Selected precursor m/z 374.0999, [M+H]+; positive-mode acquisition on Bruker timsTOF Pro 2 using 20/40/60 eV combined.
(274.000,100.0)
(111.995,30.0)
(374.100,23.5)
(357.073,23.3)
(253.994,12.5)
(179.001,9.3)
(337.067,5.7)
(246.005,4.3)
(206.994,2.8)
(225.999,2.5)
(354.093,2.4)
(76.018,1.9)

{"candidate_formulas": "C12H25Cl2N5S2 (-0.6 ppm), C15H15ClF3N5O (+2.4 ppm), C23H16FNOS (-2.8 ppm); 126 CHNOPSFCl formulas within 10 ppm", "formula": "C15H15ClF3N5O", "fragments": "357.073 C15H13ClF3N4O+, 337.067 C15H12ClF2N4O+, 274.000 C10H4ClF3N3O+, 253.994 C10H3ClF2N3O+, 246.005 C9H4ClF3N3+, 111.995 C5H3ClN+", "smiles": "NC1CCN(C(=O)c2cnn(-c3ncccc3Cl)c2C(F)(F)F)CC1"}
